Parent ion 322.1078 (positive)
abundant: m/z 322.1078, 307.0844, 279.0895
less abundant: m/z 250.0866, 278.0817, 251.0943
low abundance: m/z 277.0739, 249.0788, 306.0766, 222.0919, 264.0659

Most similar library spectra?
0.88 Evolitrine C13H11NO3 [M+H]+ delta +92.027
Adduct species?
[M]+
Give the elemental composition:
C19H16NO4+
Give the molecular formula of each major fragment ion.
307.0844 C18H13NO4+; 279.0895 C17H13NO3+; 278.0817 C17H12NO3+; 251.0943 C16H13NO2+; 250.0866 C16H12NO2+
Which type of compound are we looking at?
Protoberberine alkaloids and derivatives
NP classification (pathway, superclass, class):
Alkaloids / Tyrosine alkaloids / Protoberberine alkaloids
Translate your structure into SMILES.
COc1cc2c(cc1O)CC[n+]1cc3c4c(ccc3cc1-2)OCO4
Title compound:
Groenlandicine
Which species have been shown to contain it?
Coptis trifolia, Coptis japonica
MS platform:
Orbitrap ID-X
CE:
stepped or merged NCE 20/60
